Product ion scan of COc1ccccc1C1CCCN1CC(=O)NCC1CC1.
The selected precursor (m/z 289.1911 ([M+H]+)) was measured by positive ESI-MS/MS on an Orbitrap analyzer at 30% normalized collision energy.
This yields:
Strong, over 30%	161.0960 [C11H13O+] 190.1226 [C12H16NO+]
Medium, 5 to 30%	119.0491 [C8H7O+] 121.0647 [C8H9O+] 181.1336 [C10H17N2O+] 289.1913 [C17H25N2O2+]
Weak, up to 5%	91.0542 [C7H7+]
